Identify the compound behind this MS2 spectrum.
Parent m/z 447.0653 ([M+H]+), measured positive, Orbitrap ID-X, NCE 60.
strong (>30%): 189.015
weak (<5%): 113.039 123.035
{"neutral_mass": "446.0582", "precursor_ion": "C18H18F3N2O4S2+", "formula": "C18H17F3N2O4S2", "rdbe": "10", "groups": "amide, sulfonamide, benzene ring, piperidine, pyrrolidine, thiophene, trifluoromethyl", "smiles": "O=C(c1ccc(OC(F)(F)F)cc1)N1CC2CC1CC2NS(=O)(=O)c1cccs1"}
